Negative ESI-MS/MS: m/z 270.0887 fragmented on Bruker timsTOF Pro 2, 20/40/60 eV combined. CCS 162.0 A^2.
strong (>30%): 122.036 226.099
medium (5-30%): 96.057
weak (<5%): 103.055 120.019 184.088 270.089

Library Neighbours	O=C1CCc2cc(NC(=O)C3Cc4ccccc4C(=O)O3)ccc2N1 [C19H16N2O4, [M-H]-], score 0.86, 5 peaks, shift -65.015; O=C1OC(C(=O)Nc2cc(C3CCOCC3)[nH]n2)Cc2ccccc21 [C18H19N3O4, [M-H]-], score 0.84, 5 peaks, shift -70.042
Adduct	[M-H]-
Formula	C14H13N3O3
Neutral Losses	CO2 (carbon dioxide) to 226.099
Smiles	Cc1cc(NC(=O)C2Cc3ccccc3C(=O)O2)[nH]n1
Name	N-(3-methyl-1H-pyrazol-5-yl)-1-oxo-3,4-dihydro-1H-2-benzopyran-3-carboxamide
